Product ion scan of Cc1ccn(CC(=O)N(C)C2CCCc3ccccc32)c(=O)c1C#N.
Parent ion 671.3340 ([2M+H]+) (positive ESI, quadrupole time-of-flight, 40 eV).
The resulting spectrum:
131.0868; 0.338
147.0543; 0.034
175.0510; 1.000
176.0473; 0.039
206.0912; 0.558
